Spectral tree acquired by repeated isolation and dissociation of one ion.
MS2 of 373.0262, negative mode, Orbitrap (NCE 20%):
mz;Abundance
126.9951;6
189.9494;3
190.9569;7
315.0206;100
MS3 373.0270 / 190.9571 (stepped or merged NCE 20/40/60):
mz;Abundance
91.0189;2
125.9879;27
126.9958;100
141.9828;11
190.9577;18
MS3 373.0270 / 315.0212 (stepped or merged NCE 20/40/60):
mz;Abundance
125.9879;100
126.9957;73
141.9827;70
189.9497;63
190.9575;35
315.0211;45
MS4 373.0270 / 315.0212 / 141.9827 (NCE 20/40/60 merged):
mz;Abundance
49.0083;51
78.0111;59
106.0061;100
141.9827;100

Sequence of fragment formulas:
C14H14ClN2O6S-, minus C8H10N2O3 gives C6H4ClO3S-
C14H14ClN2O6S-, minus C2H2O2 gives C12H12ClN2O4S-
1. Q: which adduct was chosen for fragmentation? [M-H]-
2. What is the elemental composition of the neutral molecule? C14H15ClN2O6S
3. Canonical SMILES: CCc1onc(C)c1NS(=O)(=O)c1ccc(OCC(=O)O)c(Cl)c1
